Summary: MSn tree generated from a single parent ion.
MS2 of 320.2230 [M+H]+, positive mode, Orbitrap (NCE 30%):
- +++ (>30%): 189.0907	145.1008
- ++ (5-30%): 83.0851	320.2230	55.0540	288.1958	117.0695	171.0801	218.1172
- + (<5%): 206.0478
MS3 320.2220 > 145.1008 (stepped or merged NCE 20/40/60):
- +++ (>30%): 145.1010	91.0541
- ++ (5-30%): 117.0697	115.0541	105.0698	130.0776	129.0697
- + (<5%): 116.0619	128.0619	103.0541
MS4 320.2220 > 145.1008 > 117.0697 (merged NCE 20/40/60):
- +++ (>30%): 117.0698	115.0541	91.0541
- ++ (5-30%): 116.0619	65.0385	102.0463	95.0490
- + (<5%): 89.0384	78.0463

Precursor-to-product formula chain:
C19H30NO3+ -(C8H17NO3)-> C11H13+ -(C2H4)-> C9H9+
- Formula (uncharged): C19H29NO3
- Elucidated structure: COCC(CC(C)C)NCC1CCCc2ccc(C(=O)O)cc21
